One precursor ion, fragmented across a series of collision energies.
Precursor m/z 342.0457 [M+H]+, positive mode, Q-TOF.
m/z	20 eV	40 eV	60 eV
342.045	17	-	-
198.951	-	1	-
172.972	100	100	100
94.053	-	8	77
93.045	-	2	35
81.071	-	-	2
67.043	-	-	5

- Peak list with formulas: 172.972 C5H6BrN2+, 94.053 C5H6N2+, 93.045 C5H5N2+
- Best-fit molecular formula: C13H16BrN3O3
- Structure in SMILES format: N(C(=O)NC1CCC(C(=O)O)CC1)c1ccncc1Br
